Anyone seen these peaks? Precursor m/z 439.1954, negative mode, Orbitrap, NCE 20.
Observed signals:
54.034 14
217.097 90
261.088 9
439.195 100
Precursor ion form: [M-H]-. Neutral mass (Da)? 440.2035. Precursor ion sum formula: C21H26F3N4O3-. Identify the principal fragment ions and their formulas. 54.034 C3H4N-. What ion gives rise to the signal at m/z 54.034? C3H4N-. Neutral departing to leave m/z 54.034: C18H22F3N3O3. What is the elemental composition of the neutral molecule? C21H27F3N4O3. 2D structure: COc1ccc(OC)c(-c2cc(C(=O)NCC3CCN(CC(F)(F)F)CC3)n(C)n2)c1.
